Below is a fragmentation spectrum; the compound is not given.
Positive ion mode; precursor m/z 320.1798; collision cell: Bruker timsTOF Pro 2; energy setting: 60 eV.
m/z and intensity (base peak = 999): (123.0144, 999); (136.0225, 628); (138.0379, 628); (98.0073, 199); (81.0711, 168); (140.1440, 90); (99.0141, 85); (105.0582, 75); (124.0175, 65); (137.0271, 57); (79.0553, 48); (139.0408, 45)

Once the [M+H]+ adduct is accounted for, M = 320.1798 - 1.0073 = 319.1725 Da.
24 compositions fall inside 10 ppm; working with C17H25N3OS (+2.2 ppm; RDBE 7).
MS2 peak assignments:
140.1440 C9H18N+, loss of C8H8N2OS
138.0379 C7H8NS+, loss of C10H18N2O
136.0225 C7H6NS+, loss of C10H20N2O
123.0144 C6H5NS+, loss of C11H21N2O
105.0582 C7H7N+, loss of C10H19N2OS
98.0073 C4H4NS+, loss of C13H22N2O
81.0711 C6H9+, loss of C11H17N3OS
Here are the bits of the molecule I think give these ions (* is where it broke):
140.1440 *N1CCC2(CCCCC2)C1
138.0379 *C(c1nccs1)C1CC1
136.0225 *C(c1nccs1)C1CC1
98.0073 *C(*)c1nccs1
The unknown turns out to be N-[cyclopropyl(1,3-thiazol-2-yl)methyl]-2-azaspiro[4.5]decane-2-carboxamide; its formula is C17H25N3OS and its SMILES is O=C(NC(c1nccs1)C1CC1)N1CCC2(CCCCC2)C1.
